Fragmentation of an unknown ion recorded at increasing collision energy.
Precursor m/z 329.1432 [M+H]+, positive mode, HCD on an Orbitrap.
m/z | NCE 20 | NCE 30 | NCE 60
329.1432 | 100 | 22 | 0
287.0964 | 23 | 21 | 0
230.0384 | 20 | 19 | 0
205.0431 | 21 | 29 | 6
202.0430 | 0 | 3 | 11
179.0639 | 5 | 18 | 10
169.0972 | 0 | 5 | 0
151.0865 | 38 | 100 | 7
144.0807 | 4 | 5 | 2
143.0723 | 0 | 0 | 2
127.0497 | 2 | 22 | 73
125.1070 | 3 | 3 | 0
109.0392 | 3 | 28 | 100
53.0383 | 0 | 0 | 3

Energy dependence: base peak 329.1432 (C17H21N4OS+) at low CE -> 109.0392 (C5H5N2O+) at high CE.
1. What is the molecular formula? C17H20N4OS
2. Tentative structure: Cc1cc(C(=O)Nc2nc3c(C)ccc(C)c3s2)n(C(C)C)n1
